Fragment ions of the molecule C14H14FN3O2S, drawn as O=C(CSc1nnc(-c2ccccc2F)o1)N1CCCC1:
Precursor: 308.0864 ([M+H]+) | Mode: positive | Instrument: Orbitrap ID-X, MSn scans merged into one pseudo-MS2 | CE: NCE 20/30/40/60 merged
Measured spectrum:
55.0541: 17
56.0130: 8
70.0649: 24
72.0806: 55
75.0228: 40
84.0805: 12
98.0599: 23
102.0370: 48
113.0396: 23
116.0526: 41
121.0441: 10
123.0239: 100
123.0351: 36
135.0350: 12
144.0477: 91
165.0458: 8
177.0460: 71
187.0536: 9
237.0131: 36
308.0866: 47
